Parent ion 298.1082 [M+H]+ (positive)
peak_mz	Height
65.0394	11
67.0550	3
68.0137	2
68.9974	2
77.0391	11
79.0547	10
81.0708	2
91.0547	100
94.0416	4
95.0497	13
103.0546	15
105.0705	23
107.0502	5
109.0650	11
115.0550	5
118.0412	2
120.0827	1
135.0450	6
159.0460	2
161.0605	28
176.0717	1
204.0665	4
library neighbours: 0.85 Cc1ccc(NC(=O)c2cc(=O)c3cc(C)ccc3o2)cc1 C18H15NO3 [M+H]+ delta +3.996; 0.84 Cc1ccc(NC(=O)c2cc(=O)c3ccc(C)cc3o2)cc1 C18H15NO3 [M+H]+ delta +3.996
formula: C17H15NO4
smiles: Cc1ccc2oc(C(=O)NC(C)c3ccco3)cc(=O)c2c1
instrument: Bruker timsTOF Pro 2
collision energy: 60 eV
ccs: 173.0
